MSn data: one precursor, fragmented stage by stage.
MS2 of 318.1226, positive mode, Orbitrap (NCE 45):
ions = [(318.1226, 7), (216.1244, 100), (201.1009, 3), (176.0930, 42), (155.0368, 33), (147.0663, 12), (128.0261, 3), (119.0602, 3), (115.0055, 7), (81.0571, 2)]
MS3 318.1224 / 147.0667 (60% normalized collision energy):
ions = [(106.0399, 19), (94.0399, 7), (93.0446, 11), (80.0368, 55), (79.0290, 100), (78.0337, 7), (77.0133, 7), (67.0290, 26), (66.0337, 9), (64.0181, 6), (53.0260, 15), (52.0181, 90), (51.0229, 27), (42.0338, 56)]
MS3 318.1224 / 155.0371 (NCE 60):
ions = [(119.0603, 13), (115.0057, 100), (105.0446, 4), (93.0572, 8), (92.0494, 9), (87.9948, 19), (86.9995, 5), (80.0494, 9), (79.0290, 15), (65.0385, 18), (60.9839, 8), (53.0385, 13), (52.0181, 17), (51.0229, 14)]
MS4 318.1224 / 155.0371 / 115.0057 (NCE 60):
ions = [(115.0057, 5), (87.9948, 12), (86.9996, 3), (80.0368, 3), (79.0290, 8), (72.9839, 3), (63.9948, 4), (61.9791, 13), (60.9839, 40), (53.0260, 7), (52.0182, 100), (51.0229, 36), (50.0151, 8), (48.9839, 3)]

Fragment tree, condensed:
C14H17ClN7+, minus C7H10ClN3 gives C7H7N4+
C14H17ClN7+, minus C7H9N5 gives C7H8ClN2+, minus C3H4 gives C4H4ClN2+
1. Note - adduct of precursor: [M+H]+
2. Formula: C14H16ClN7
3. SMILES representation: Cc1nc(N2CC(Cn3cc(Cl)cn3)C2)c2cnn(C)c2n1
